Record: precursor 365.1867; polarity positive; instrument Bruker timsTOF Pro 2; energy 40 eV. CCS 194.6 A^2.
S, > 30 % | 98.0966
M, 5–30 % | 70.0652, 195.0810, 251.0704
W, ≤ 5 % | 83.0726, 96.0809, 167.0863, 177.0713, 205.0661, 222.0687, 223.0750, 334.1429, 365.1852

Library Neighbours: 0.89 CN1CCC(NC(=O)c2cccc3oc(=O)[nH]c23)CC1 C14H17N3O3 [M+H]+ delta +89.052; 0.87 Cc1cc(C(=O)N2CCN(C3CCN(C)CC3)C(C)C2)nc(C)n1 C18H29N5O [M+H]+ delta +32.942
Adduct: [M+H]+
Formula: C22H24N2O3
Groups: amide, methoxy, tertiary amine, benzene ring, piperidine, furan
Name: 7-(2-methoxyphenyl)-N-(1-methylpiperidin-4-yl)-1-benzofuran-2-carboxamide
Smiles: c1ccc(-c2ccccc2OC)c2oc(C(=O)NC3CCN(C)CC3)cc12
